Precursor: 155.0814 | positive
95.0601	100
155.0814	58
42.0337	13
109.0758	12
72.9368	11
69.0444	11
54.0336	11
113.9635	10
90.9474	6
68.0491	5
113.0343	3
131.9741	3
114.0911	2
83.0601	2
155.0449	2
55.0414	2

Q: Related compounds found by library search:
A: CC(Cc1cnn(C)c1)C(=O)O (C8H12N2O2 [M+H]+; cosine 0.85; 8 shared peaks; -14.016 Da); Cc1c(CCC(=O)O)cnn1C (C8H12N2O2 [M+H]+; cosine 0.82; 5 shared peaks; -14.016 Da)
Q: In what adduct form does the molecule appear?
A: [M+H]+
Q: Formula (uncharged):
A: C7H10N2O2
Q: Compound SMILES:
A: c1c(CCC(=O)O)cnn1C
Q: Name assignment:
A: 3-(1-methyl-1H-pyrazol-4-yl)propanoic acid
Q: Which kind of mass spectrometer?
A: Orbitrap ID-X
Q: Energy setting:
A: NCE 20/30/60 merged
